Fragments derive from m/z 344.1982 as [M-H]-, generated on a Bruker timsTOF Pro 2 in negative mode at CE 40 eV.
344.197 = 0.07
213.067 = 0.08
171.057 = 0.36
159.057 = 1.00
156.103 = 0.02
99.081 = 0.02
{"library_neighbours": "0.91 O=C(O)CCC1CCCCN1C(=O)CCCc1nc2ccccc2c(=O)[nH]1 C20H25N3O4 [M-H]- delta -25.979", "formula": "C19H27N3O3", "precursor_ion": "C19H26N3O3-", "fragments": "213.067 C12H9N2O2-; 171.057 C10H7N2O-; 159.057 C9H7N2O-", "smiles": "CCC(C)C(C)(O)CNC(=O)CCCc1nc2ccccc2c(=O)[nH]1"}
